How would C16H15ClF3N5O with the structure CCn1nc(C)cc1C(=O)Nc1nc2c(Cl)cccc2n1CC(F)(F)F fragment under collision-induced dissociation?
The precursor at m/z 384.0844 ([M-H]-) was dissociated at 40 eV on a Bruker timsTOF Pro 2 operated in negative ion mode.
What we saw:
30-100%: 298.0873, 208.0090, 344.0732, 270.0560, 296.0359 | 5-30%: 324.0662, 240.0335, 297.0470
